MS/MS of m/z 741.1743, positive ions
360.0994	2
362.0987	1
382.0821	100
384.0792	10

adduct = [2M+Na]+
formula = C19H18ClNO4
instrument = Bruker timsTOF Pro 2
collision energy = 40 eV
ccs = 261.6
